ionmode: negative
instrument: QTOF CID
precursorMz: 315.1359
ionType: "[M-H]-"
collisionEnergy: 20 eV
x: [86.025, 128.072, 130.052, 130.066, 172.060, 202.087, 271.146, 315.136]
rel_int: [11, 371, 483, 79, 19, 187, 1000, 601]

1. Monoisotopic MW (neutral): 316.1423
2. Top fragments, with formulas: 271.146 C16H19N2O2-; 130.066 C9H8N-; 130.052 C5H8NO3-; 128.072 C6H10NO2-
3. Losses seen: CO2 (carbon dioxide) to 271.146
4. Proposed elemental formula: C17H20N2O4
5. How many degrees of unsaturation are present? 9
6. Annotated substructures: carboxylic acid, amide, benzene ring, indole, morpholine
7. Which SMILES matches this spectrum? Cc1cccc2c(CCC(=O)N3CCOCC3C(=O)O)c[nH]c12
8. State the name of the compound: 4-[3-(7-methyl-1H-indol-3-yl)propanoyl]morpholine-3-carboxylic acid
